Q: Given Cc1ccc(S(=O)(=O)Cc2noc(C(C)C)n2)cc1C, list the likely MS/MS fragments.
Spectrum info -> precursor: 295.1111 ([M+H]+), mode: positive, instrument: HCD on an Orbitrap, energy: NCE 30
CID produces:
ProductMz	intensity
41.039	7
43.054	13
71.049	5
79.021	4
106.078	5
119.085	7
125.071	3
126.079	28
134.096	4
143.081	10
146.084	22
153.037	29
161.107	100
295.111	11
